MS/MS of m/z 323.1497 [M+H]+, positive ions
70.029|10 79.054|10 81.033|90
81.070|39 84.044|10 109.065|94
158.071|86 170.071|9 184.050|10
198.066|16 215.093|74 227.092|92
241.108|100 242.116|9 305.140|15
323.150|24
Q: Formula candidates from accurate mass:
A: C18H26OS2 (-0.3 ppm), C14H23FO7 (-1.1 ppm), C10H19F5N4O2 (-1.2 ppm), C18H18N4O2 (-1.7 ppm), C10H20ClFN8O (-2.6 ppm); 20 CHNOPSFCl formulas within 5 ppm
Q: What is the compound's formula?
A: C18H18N4O2
Q: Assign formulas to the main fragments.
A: 241.108 C13H13N4O+; 227.092 C12H11N4O+; 109.065 C7H9O+
Q: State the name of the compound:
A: 4-(1H-benzimidazol-2-yl)-1-[1-(furan-2-yl)propan-2-yl]-5-imino-2,5-dihydro-1H-pyrrol-3-ol
Q: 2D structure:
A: CC(Cc1ccco1)N1CC(O)=C(c2nc3ccccc3[nH]2)C1=N
Q: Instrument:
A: Orbitrap ID-X
Q: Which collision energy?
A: NCE 45
